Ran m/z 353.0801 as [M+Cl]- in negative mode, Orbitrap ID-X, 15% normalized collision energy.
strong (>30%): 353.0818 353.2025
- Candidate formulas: C8H20F2N6OS2 (-0.3 ppm), C13H14F4N4O (+1.0 ppm), C10H18N6O4S (-1.0 ppm), C10H21ClF2N4OS (+4.5 ppm); 30 CHNOPSFCl formulas within 5 ppm
- State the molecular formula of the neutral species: C10H18N6O4S
- Sum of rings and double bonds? 5
